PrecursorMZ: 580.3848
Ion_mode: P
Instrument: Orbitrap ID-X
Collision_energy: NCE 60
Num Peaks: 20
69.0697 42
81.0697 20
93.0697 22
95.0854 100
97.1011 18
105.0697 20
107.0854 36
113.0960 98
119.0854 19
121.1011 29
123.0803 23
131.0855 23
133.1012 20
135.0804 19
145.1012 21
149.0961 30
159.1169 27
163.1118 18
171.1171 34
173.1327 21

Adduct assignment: [M+NH4]+
Identify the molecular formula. C32H50O8
Determine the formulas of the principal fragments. 113.0960 C7H13O+; 95.0854 C7H11+; 69.0697 C5H9+
What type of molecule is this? Cucurbitacins
Which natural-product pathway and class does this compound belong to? Terpenoids / Triterpenoids
Substructures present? ester, ketone, alcohol, steroid-type tetracycle
Resolved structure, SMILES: CC(=O)OC(C)(C)CCC(=O)C(C)(O)C1C(O)CC2(C)C3CC=C4C(CC(O)C(O)C4(C)C)C3(C)C(=O)CC12C
What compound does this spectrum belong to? Cucurbitacin IIa
